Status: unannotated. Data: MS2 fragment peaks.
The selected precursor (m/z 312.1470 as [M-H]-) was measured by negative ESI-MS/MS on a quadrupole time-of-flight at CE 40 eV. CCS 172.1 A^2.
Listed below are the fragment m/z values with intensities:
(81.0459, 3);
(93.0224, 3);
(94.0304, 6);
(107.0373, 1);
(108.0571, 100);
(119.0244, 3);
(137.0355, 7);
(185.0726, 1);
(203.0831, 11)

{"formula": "C16H19N5O2", "rdbe": "10", "groups": "amide; phenol; pyridine; pyrrolidine", "smiles": "O=C(c1ncccc1O)N1CCCC1Cn1cc(C2CC2)nn1"}
